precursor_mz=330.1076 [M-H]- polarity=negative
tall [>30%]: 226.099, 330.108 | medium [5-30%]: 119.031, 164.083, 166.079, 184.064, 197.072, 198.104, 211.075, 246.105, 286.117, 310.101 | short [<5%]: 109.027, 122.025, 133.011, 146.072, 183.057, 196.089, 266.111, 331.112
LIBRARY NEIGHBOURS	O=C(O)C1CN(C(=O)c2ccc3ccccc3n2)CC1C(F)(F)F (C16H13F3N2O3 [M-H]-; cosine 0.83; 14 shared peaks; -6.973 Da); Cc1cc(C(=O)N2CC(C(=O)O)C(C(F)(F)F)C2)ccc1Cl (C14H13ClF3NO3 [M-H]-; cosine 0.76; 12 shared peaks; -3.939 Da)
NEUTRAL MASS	331.1144
CANDIDATE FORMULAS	C14H16F3N3O3 (+1.5 ppm), C17H21N3S2 (-8.5 ppm), C17H13N7O (-9.9 ppm); 57 CHNOPSFCl formulas within 10 ppm
FORMULA	C14H16F3N3O3
FRAGMENTS	310.101 C14H14F2N3O3-; 246.105 C13H13FN3O-; 226.099 C13H12N3O-; 164.083 C8H10N3O-; 119.031 C5H5F2O-
NEUTRAL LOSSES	FH (hydrogen fluoride) to 310.101
SMILES	O=C(c1ccc(N(C)C)nc1)N1CC(C(=O)O)C(C(F)(F)F)C1
INSTRUMENT	Bruker timsTOF Pro 2
COLLISION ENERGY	20/40/60 eV combined
CCS	176.7
